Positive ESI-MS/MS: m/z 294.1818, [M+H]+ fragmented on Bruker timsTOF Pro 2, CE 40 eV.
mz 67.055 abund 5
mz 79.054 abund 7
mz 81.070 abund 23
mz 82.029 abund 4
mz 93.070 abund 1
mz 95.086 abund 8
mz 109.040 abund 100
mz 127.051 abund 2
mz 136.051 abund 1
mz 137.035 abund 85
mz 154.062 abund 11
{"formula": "C15H23N3O3", "smiles": "COc1cnc(C(=O)NCC2(C(C)CCO)CCC2)nc1"}
